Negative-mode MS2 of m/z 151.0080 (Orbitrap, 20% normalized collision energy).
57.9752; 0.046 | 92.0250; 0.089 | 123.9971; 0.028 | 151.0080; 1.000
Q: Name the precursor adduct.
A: [M-H]-
Q: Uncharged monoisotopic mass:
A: 152.0157
Q: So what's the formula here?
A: C5H4N4S
Q: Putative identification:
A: mercaptopurine
Q: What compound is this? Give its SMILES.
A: Sc1ncnc2nc[nH]c12
